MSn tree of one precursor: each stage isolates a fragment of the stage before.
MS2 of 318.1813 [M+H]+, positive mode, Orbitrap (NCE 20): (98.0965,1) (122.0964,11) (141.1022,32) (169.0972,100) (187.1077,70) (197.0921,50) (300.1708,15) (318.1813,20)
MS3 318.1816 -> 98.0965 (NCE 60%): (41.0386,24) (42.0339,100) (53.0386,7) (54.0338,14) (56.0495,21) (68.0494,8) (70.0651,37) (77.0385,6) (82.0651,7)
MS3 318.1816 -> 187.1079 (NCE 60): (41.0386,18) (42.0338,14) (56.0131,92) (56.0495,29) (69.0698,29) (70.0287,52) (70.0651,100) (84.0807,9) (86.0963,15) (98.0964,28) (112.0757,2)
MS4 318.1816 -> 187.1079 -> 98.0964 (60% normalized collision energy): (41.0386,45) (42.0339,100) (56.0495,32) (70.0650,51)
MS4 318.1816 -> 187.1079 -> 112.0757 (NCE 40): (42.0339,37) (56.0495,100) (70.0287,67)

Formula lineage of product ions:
C17H24N3O3+ -(C11H12N2O3)-> C6H12N+
FORMULA	C17H23N3O3
SMILES	O=C1NC(CC)(CC)C(=O)N1CC(=O)Nc1cc(C)cc(C)c1
